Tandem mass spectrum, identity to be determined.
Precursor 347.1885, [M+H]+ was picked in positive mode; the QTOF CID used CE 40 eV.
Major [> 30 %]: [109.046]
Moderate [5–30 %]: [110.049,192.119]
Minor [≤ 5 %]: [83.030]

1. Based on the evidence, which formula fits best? C18H23FN4O2
2. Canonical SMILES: Cc1cc(CNC(=O)NC2CCN(Cc3ccc(F)cc3)CC2)on1
